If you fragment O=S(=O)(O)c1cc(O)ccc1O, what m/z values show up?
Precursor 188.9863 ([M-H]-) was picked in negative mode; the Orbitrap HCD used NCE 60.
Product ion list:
79.9567 100
80.9646 14
108.0211 12
109.0289 6
